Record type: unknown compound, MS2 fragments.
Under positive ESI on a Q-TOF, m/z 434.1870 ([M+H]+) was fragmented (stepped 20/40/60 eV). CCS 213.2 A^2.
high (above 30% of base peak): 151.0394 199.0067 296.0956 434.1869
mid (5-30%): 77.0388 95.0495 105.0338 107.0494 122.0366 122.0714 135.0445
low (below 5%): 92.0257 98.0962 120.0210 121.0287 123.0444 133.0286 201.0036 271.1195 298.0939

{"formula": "C20H27N5O4S", "smiles": "COc1ccc(C(=O)NCc2nnc3n2CCC3)cc1S(=O)(=O)N1CCCCC1C"}
